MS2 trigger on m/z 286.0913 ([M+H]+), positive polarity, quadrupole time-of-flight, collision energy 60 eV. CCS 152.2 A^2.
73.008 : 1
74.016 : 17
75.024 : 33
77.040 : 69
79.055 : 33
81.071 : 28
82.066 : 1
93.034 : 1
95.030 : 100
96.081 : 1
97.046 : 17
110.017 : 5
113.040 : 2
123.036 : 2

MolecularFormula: C13H16FNO3S
Main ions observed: 97.046 C6H6F+; 95.030 C6H4F+; 81.071 C6H9+
Identify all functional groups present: methoxy, sulfonamide, benzene ring, pyrrolidine, aryl fluoride
Enter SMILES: COc1c(F)cccc1S(=O)(=O)N1C2CCC1CC2
